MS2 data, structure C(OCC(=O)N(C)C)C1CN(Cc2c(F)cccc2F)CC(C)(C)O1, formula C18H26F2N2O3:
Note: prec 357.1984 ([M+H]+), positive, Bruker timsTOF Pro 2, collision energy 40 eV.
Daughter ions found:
msms = [(127.0364, 999, "C7H5F2+"), (182.0787, 190, "C10H10F2N+"), (146.0820, 172, "C6H12NO3+"), (126.0924, 140, "C7H12NO+"), (104.0719, 129, "C4H10NO2+"), (86.0614, 115, "C4H8NO+"), (84.0821, 100, "C5H10N+"), (109.0894, 55, "C7H11N+")]
Ion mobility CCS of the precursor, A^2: 180.2
